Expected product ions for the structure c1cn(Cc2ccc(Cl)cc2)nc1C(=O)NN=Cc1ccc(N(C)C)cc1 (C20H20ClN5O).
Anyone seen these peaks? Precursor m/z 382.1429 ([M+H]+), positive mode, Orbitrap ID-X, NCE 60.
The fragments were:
79.0541 9 C6H7+
105.0573 7 C7H7N+
120.0808 13 C8H10N+
125.0152 100 C7H6Cl+
132.0683 10 C8H8N2+
145.0761 16 C9H9N2+
146.0838 10 C9H10N2+
147.0917 38 C9H11N2+
